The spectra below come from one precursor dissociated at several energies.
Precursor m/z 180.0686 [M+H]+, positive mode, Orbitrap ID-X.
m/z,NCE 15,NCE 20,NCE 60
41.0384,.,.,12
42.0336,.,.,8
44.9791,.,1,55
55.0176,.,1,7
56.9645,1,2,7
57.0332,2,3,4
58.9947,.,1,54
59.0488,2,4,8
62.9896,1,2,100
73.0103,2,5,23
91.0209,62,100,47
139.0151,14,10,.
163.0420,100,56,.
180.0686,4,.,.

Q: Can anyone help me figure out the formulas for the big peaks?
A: 163.0420 C6H11O3S+, 91.0209 C3H7OS+, 73.0103 C3H5S+, 58.9947 C2H3S+, 44.9791 CHS+, 41.0384 C3H5+
Q: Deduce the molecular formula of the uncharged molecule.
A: C6H13NO3S
Q: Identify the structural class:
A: Organic acids and derivatives > Carboxylic acids and derivatives > Amino acids, peptides, and analogues
Q: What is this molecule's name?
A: Fudosteine
Q: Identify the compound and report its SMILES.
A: NC(CSCCCO)C(=O)O
